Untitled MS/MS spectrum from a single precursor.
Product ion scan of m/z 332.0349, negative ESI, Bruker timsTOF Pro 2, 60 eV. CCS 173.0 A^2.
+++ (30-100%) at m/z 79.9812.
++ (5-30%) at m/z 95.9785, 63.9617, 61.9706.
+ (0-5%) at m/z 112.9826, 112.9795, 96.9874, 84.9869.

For [M-H]- the neutral molecule weighs 332.0349 + 1.0073 = 333.0422.
94 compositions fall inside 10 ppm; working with C12H13F2N3O2S2 (+1.4 ppm; RDBE 7).
Fragments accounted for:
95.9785 C3N2S-, loss of C9H12F2NO2S
79.9812 H2NO2S-, loss of C12H10F2N2S
63.9617 O2S-, loss of C12H12F2N3S
61.9706 NOS-, loss of C12H12F2N2OS
This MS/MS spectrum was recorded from CCC(Nc1ncc(S(N)(=O)=O)s1)c1cc(F)ccc1F, which has the formula C12H13F2N3O2S2.
